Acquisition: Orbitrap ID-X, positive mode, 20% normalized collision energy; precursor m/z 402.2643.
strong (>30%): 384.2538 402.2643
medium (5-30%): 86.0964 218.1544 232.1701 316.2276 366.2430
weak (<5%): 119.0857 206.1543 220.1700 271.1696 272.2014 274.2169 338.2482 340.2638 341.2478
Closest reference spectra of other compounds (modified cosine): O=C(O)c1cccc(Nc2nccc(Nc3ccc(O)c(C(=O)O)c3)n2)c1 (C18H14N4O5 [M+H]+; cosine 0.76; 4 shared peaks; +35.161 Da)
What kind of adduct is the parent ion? [M+H]+
Suggest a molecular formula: C24H35NO4
Major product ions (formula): 384.2538 C24H34NO3+, 366.2430 C24H32NO2+, 341.2478 C23H33O2+, 338.2482 C23H32NO+, 316.2276 C20H30NO2+, 271.1696 C18H23O2+, 86.0964 C5H12N+
What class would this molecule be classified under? Organoheterocyclic compounds > Isoindoles and derivatives > Isoindolines
In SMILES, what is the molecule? CC1=CC2C=C(C)C(C)C3C(CC(C)C)NC(=O)C23OC(=O)C=CCC(O)CC1
